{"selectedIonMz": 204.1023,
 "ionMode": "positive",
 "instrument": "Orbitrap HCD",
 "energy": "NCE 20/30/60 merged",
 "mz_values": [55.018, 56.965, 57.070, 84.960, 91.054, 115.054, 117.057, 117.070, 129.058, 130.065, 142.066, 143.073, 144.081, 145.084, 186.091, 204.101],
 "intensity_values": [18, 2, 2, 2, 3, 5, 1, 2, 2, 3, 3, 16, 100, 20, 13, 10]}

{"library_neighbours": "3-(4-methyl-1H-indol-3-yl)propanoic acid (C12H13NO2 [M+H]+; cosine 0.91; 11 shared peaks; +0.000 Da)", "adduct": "[M+H]+", "candidate_formulas": "C5H13N7S (-1.4 ppm), C12H13NO2 (+1.9 ppm), C9H14FNO3 (-3.7 ppm)", "formula": "C12H13NO2", "diagnostic_ions": "130.065 = indolylmethyl (quinolinium)", "smiles": "Cc1ccc2c(CCC(=O)O)c[nH]c2c1"}
